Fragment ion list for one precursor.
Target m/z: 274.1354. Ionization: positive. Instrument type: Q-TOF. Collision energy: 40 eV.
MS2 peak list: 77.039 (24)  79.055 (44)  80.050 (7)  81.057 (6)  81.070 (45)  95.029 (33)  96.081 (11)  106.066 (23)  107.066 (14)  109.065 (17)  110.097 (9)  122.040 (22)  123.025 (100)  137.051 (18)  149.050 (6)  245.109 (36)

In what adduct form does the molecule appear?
[M+H]+
Best-fit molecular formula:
C15H16FN3O
Predicted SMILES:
Fc1cccc(-c2nnc(C3CC34CCNCC4)o2)c1
